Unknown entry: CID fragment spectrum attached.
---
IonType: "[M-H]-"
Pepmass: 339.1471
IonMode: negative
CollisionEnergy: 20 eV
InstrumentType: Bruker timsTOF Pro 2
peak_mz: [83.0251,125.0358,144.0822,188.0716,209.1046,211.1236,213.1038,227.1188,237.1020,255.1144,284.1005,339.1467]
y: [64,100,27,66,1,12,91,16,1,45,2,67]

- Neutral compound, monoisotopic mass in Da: 340.1535
- Best-matching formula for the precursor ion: C18H19N4O3-
- Major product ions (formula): 255.1144 C15H15N2O2-, 213.1038 C13H13N2O-, 144.0822 C10H10N-, 125.0358 C5H5N2O2-, 83.0251 C3H3N2O-
- Annotation, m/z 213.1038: C13H13N2O-
- The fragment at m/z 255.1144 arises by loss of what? C3H4N2O
- Determine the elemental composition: C18H20N4O3
- Degrees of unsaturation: 11
- Substructures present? amide; benzene ring; indole; morpholine
- SMILES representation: Cc1nnc(C2CN(C(=O)c3cc4c(C)c(C)ccc4[nH]3)CCO2)o1
- Record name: 4,5-dimethyl-2-[2-(5-methyl-1,3,4-oxadiazol-2-yl)morpholine-4-carbonyl]-1H-indole
